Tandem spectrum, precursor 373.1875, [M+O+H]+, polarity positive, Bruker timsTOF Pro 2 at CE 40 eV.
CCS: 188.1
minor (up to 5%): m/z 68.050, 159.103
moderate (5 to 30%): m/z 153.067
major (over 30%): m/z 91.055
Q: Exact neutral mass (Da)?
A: 356.1848
Q: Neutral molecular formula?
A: C19H24N4O3
Q: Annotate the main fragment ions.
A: 153.067 C7H9N2O2+; 91.055 C7H7+
Q: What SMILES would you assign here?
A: Cc1cc(CN(C)C(=O)C(=O)NC2CCN(Cc3ccccc3)C2)no1
Q: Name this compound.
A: N'-(1-benzylpyrrolidin-3-yl)-N-methyl-N-[(5-methyl-1,2-oxazol-3-yl)methyl]ethanediamide
